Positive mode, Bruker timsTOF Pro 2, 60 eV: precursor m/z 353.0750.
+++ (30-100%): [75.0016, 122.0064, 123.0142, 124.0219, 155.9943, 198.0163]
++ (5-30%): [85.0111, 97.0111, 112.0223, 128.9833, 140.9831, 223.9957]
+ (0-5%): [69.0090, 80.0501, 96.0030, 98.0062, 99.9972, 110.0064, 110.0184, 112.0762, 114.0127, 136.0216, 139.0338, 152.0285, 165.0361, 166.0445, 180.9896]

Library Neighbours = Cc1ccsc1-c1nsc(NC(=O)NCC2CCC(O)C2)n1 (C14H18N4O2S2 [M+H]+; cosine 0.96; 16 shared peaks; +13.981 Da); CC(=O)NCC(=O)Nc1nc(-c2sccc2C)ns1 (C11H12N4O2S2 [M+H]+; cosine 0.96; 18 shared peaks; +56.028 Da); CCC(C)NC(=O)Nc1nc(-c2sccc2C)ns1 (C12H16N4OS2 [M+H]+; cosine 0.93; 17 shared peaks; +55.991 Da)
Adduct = [M+H]+
Candidate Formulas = C8H13ClF4N6O3 (+1.0 ppm), C14H14ClFN6S (+1.1 ppm), C27H9F (-3.1 ppm), C14H16N4O3S2 (+3.8 ppm), C10H16ClF3N2O6 (+8.0 ppm); 137 CHNOPSFCl formulas within 10 ppm
Formula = C14H16N4O3S2
Fragments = 223.9957 C8H6N3OS2+, 198.0163 C7H8N3S2+, 97.0111 C5H5S+, 85.0111 C4H5S+, 80.0501 C5H6N+
Smiles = Cc1ccsc1-c1nsc(NC(=O)NC2CCC(C(=O)O)C2)n1
